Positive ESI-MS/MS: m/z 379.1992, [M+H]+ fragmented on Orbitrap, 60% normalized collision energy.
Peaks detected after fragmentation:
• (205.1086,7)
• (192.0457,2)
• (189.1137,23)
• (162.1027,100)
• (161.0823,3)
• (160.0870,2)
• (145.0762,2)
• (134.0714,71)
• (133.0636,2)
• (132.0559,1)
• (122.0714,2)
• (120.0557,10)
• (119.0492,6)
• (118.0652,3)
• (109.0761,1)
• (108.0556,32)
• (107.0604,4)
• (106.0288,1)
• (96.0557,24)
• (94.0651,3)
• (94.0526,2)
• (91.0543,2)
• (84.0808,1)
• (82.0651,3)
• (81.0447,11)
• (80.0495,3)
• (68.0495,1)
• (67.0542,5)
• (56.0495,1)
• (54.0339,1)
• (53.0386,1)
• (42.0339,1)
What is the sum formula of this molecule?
C19H22N8O
Can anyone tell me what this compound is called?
2-[5-(4-methylphenyl)-2H-1,2,3,4-tetrazol-2-yl]-N-[1-(pyridazin-3-yl)piperidin-3-yl]acetamide
In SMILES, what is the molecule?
Cc1ccc(-c2nnn(CC(=O)NC3CCCN(c4cccnn4)C3)n2)cc1
